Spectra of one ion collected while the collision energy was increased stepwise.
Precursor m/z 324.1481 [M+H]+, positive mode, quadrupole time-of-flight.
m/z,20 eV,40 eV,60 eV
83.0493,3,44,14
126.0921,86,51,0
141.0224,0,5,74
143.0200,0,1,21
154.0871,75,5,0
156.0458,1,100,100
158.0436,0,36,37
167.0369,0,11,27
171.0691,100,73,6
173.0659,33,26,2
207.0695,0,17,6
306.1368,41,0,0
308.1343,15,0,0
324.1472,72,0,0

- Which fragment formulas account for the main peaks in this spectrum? 306.1368 C16H21ClN3O+; 207.0695 C11H12ClN2+; 171.0691 C8H12ClN2+; 167.0369 C8H8ClN2+; 154.0871 C8H12NO2+; 126.0921 C7H12NO+; 83.0493 C5H7O+
- What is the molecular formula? C16H22ClN3O2
- SMILES: O=C(Nc1cc(Cl)ccc1N(C)C)C(C)NC(=O)C1CCC1
- So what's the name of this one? N-[5-chloro-2-(dimethylamino)phenyl]-2-(cyclobutylformamido)propanamide
